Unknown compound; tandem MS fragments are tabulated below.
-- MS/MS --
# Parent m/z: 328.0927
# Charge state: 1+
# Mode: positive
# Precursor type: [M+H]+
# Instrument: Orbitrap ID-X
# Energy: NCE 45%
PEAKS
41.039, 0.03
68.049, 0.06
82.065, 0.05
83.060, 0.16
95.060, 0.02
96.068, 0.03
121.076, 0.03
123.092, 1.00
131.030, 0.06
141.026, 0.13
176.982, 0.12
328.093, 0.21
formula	C14H15F2N3O2S
smiles	N1(S(=O)(=O)c2cc(F)cc(F)c2)CC(Cn2ccnc2C)C1
